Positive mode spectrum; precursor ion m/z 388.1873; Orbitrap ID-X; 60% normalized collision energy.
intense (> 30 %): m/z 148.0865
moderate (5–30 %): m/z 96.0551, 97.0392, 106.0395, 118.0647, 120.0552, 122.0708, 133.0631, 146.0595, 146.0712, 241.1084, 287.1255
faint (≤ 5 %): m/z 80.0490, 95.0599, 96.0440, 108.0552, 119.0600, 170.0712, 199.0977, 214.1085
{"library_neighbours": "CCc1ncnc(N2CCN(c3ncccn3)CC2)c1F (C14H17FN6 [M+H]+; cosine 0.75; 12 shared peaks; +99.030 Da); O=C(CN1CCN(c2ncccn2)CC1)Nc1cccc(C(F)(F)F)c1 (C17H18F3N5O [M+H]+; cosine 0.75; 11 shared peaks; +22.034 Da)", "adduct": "[M+H]+", "neutral_mass": "387.1808", "candidate_formulas": "C11H27F2N9S2 (+0.3 ppm), C16H21F4N7 (+1.5 ppm), C21H21N7O (-1.9 ppm), C12H29N5O7S (+3.2 ppm), C16H29F3NO4P (+3.6 ppm); 40 CHNOPSFCl formulas within 5 ppm", "formula": "C21H21N7O", "rdbe": "15", "groups": "amide, benzene ring, piperazine, pyrimidine", "name": "1-{6-[4-(PYRIMIDIN-2-YL)PIPERAZIN-1-YL]PYRIDAZINE-3-CARBONYL}-2,3-DIHYDRO-1H-INDOLE", "smiles": "O=C(c1ccc(N2CCN(c3ncccn3)CC2)nn1)N1CCc2ccccc21"}
